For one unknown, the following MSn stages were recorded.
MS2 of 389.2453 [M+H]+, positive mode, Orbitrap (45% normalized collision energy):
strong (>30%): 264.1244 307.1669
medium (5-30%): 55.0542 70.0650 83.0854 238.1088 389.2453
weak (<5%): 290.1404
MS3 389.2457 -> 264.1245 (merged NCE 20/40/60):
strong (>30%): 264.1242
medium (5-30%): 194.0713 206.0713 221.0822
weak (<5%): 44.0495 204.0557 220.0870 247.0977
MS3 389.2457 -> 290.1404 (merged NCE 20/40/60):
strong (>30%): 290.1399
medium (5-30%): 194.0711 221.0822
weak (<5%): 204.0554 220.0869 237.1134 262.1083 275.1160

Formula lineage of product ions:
C23H29N6+ -(C8H15N)-> C15H14N5+
C23H29N6+ -(C6H13N)-> C17H16N5+
Formula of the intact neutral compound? C23H28N6. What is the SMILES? c1cc2c(N3CCNCC3)nc(-c3ccnc(NC4CCCCC4)c3)cc2cn1.
